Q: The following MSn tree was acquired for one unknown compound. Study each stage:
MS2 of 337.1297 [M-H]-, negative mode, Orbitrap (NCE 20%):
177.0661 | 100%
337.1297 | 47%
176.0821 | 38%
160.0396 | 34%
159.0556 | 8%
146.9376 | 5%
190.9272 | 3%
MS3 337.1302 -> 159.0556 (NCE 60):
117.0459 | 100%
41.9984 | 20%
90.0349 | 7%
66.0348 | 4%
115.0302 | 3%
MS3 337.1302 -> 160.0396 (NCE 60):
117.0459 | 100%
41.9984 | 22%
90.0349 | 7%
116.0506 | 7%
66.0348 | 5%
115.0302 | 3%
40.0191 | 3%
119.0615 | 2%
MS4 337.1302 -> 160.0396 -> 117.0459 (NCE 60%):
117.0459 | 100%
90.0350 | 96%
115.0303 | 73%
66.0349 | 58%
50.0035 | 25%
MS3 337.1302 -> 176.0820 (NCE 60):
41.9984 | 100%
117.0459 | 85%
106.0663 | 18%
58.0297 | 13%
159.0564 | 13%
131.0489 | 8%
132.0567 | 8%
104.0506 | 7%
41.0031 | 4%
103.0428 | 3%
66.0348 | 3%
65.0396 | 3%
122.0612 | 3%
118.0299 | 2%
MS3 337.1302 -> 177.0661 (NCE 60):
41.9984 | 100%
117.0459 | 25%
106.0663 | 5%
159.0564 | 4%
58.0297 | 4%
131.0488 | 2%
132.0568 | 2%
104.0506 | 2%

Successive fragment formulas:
C18H17N4O3- -(C9H10N2O2)-> C9H7N2O-
C18H17N4O3- -(C9H11N3O)-> C9H6NO2-
C18H17N4O3- -(C9H7NO2)-> C9H10N3O-
C18H17N4O3- -(C9H8N2O)-> C9H9N2O2-
Deduce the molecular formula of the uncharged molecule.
C18H18N4O3
Elucidated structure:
CC(=O)Nc1ccc(C=NNC(=O)CNC(=O)c2ccccc2)cc1
What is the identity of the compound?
N-(2-{2-[4-(acetylamino)benzylidene]hydrazino}-2-oxoethyl)benzamide
